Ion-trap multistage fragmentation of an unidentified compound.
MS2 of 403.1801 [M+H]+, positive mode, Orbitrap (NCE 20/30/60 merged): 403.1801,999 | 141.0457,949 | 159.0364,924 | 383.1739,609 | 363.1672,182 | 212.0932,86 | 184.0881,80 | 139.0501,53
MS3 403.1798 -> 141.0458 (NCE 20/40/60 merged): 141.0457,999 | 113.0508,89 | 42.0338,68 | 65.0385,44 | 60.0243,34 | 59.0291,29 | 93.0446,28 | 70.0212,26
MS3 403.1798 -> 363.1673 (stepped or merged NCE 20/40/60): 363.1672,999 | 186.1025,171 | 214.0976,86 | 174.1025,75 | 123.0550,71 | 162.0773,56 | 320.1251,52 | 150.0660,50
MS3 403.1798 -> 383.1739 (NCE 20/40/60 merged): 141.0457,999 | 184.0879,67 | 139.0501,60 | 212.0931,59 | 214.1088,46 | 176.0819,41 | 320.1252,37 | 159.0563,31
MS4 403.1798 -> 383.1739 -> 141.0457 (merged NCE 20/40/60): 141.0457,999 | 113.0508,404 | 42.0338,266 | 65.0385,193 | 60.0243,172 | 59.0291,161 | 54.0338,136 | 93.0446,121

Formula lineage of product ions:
C18H21F2N8O+ -(C12H15FN6)-> C6H6FN2O+
C18H21F2N8O+ -(F2H2)-> C18H19N8O+
C18H21F2N8O+ -(FH)-> C18H20FN8O+ -(C12H14N6)-> C6H6FN2O+
Molecular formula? C18H20F2N8O
Canonical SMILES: Cn1cc(C(=O)N2CC3CN(c4ncnc5c4ncn5C)CC3C2)c(C(F)F)n1
